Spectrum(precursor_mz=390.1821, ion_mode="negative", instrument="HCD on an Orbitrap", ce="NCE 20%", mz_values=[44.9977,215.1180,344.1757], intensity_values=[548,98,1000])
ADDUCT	[M+HCOO]-
NEUTRAL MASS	345.1841
CANDIDATE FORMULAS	C14H24F5N3O (-0.2 ppm), C22H23N3O (-0.6 ppm), C9H22F3N9O2 (-2.8 ppm), C17H23F4N3 (+3.1 ppm), C19H24FN3O2 (-3.9 ppm); 18 CHNOPSFCl formulas within 5 ppm
FORMULA	C22H23N3O
SMILES	CCCC(=O)N(Cc1cccc2[nH]ccc12)Cc1cccc2[nH]ccc12
NAME	N,N-bis(1H-indol-4-ylmethyl)butanamide
